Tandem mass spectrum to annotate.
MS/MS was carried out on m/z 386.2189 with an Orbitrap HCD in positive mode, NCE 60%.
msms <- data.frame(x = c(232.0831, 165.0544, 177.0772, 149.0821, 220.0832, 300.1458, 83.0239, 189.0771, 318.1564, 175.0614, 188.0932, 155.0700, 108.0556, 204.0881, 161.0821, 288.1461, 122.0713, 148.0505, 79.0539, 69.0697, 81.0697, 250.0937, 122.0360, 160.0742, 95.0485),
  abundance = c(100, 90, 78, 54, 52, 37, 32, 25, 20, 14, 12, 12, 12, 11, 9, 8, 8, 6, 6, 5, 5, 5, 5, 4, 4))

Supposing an [M+H]+ ion, M works out to 386.2189 - 1.0073 = 385.2116 Da.
Candidates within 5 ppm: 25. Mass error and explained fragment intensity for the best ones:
C20H27N5O3 +0.6 ppm, 97%
C20H35NO2S2 +1.8 ppm, 58%
C15H28ClN9O +2.8 ppm, 70%
C14H28N9O2P +3.3 ppm, 61%
Fragment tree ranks C20H27N5O3 first (+0.6 ppm, RDBE 10).
Fragments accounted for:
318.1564 C15H20N5O3+, loss of C5H8
300.1458 C15H18N5O2+, loss of C5H10O
232.0831 C10H10N5O2+, loss of C10H18O
220.0832 C9H10N5O2+, loss of C11H18O
188.0932 C9H10N5+, loss of C11H18O3
Putative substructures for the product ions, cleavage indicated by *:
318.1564 *n1c(C)cn2c3c(=O)n(CC(=O)C(C)(C)C)c(=O)n(C)c3nc12
300.1458 *Cn1c(=O)c2c(nc3n(C4CCCC4)c(C)cn23)n(C)c1=O
232.0831 *Cn1c(=O)c2c(nc3n(*)c(C)cn23)n(C)c1=O
220.0832 *n1c(=O)c2c(nc3n(*)c(C)cn23)n(C)c1=O
Output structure Cc1cn2c3c(=O)n(CC(=O)C(C)(C)C)c(=O)n(C)c3nc2n1C1CCCC1, formula C20H27N5O3.
